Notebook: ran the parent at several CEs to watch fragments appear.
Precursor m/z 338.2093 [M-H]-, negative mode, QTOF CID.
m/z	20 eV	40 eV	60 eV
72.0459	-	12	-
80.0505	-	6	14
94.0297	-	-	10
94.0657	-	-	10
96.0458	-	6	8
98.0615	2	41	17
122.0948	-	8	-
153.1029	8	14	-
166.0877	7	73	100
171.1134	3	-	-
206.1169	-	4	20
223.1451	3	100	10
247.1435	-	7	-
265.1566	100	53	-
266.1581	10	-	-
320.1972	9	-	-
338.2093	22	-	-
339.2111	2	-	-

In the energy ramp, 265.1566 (C14H21N2O3-) starts as the base peak and 166.0877 (C9H12NO2-) ends as it.
Assigned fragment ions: 265.1566 C14H21N2O3-; 223.1451 C12H19N2O2-; 206.1169 C12H16NO2-; 166.0877 C9H12NO2-; 153.1029 C8H13N2O-; 98.0615 C5H8NO-; 80.0505 C5H6N-; 72.0459 C3H6NO-
Molecular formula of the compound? C17H29N3O4
Translate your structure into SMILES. CNC(=O)CC1(O)CCCN(C(=O)C2(NC(C)=O)CCCCC2)C1
Putative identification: 2-[1-(1-acetamidocyclohexanecarbonyl)-3-hydroxypiperidin-3-yl]-N-methylacetamide
